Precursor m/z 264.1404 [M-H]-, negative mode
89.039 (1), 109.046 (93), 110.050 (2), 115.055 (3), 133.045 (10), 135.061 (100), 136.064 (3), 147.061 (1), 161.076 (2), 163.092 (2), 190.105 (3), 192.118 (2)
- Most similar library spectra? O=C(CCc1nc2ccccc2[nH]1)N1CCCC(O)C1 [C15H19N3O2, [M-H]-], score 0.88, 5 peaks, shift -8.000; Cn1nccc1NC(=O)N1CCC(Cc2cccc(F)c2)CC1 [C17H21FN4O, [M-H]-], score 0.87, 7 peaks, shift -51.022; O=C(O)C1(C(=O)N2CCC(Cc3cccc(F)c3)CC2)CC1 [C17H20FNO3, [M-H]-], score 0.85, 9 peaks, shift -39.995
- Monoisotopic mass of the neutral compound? 265.1478
- What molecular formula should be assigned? C15H20FNO2
- Fragment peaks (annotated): 135.061 C9H8F-; 133.045 C9H6F-; 109.046 C7H6F-
- Annotated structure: O=C(O)CCN1CCC(Cc2cccc(F)c2)CC1
- Instrument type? Bruker timsTOF Pro 2
- Which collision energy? 40 eV
- Collision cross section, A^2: 171.3
